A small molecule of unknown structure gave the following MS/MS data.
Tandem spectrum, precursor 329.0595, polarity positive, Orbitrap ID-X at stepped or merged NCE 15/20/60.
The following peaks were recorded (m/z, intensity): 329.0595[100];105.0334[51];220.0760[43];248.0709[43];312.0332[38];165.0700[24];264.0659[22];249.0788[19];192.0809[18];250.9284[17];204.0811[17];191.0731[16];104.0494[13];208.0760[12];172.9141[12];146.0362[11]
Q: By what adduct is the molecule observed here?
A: [M+H]+
Q: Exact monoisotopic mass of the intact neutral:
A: 328.0518
Q: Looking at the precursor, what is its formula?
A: C16H13N2O4S+
Q: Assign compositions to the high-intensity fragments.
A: 312.0332 C16H10NO4S+; 249.0788 C16H11NO2+; 248.0709 C16H10NO2+; 220.0760 C15H10NO+; 105.0334 C7H5O+
Q: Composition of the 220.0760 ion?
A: C15H10NO+
Q: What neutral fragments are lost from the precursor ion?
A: H3N (ammonia) to 312.0332
Q: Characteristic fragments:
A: 105.0334 = benzoyl
Q: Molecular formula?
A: C16H12N2O4S
Q: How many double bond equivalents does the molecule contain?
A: 12
Q: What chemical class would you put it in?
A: Benzenoids > Naphthalenes > Naphthoquinones
Q: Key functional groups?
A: ketone; aniline nitrogen; sulfonamide; benzene ring
Q: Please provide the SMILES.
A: NS(=O)(=O)c1ccc(NC2=CC(=O)c3ccccc3C2=O)cc1
